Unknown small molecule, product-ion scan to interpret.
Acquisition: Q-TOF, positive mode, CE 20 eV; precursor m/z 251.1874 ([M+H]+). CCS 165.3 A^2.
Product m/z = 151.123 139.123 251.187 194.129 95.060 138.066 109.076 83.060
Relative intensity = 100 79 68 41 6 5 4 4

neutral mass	250.1794
precursor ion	C13H23N4O+
fragments	194.129 C10H16N3O+, 151.123 C9H15N2+, 139.123 C8H15N2+, 138.066 C6H8N3O+, 95.060 C5H7N2+
formula	C13H22N4O
rdbe	5
groups	urea; pyrazole
smiles	CCCCn1cc(CNC(=O)NC2CC2)c(C)n1
